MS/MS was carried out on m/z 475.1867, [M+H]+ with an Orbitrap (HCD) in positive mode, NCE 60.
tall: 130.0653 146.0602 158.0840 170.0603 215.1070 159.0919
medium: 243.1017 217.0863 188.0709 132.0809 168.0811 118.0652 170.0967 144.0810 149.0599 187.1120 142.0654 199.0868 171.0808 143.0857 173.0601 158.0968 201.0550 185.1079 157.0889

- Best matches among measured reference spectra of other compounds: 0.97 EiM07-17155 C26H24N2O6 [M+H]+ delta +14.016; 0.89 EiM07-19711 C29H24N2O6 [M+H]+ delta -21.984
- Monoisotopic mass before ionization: 474.1791
- Top-ranked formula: C27H26N2O6
- Peak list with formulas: 243.1017 C15H15O3+; 217.0863 C13H13O3+; 215.1070 C14H15O2+; 188.0709 C11H10NO2+; 170.0603 C11H8NO+; 159.0919 C10H11N2+; 158.0840 C10H10N2+; 130.0653 C9H8N+
- Class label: Organic acids and derivatives / Carboxylic acids and derivatives
- Elucidated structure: CC(Oc1ccc2c3c(c(=O)oc2c1)CCCC3)C(=O)NC(Cc1c[nH]c2ccccc12)C(=O)O
